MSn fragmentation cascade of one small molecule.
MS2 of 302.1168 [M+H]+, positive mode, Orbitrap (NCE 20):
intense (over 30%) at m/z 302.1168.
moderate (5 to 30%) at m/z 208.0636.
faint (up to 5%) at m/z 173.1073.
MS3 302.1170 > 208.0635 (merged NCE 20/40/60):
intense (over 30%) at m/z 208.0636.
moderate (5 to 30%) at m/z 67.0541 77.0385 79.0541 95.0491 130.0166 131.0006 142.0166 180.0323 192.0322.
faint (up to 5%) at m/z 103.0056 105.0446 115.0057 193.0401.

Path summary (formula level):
C15H17ClN5+ -(C5H6N2)-> C10H11ClN3+
Formula	C15H16ClN5
Name	5-chloro-2-[5-(pyridin-2-yl)-octahydropyrrolo[3,4-b]pyrrol-1-yl]pyrimidine
Smiles	Clc1cnc(N2CCC3CN(c4ccccn4)CC32)nc1
